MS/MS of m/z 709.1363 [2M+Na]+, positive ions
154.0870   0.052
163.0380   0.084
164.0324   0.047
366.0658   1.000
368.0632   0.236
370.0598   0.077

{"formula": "C16H19Cl2NO3", "fragments": "164.0324 C6H7NNaO3+, 163.0380 C9H7O3+, 154.0870 C8H12NO2+", "smiles": "CC(c1ccc(Cl)c(Cl)c1)N(C)C(=O)C1CCC(C(=O)O)C1", "instrument": "Bruker timsTOF Pro 2", "collision_energy": "60 eV", "ccs": "246.3"}
